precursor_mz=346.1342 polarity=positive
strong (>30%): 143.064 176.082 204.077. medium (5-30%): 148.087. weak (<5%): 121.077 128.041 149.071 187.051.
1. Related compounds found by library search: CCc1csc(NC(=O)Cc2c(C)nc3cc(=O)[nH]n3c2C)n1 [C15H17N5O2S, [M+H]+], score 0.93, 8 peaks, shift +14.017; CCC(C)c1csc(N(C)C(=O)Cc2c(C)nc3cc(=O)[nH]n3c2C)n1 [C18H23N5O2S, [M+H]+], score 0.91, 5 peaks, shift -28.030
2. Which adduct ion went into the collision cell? [M+H]+
3. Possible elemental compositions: C15H24ClN3O2S (-2.5 ppm), C16H19N5O2S (+2.8 ppm), C10H21F2N5O4S (-3.8 ppm); 68 CHNOPSFCl formulas within 10 ppm
4. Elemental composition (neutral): C16H19N5O2S
5. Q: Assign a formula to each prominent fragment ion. 204.077 C10H10N3O2+; 176.082 C9H10N3O+; 148.087 C8H10N3+; 143.064 C6H11N2S+; 128.041 C5H8N2S+
6. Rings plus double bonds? 10
7. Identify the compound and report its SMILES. CCc1nc(NC(=O)Cc2c(C)nc3cc(=O)[nH]n3c2C)sc1C
8. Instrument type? Bruker timsTOF Pro 2
9. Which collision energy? 40 eV
10. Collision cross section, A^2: 186.5
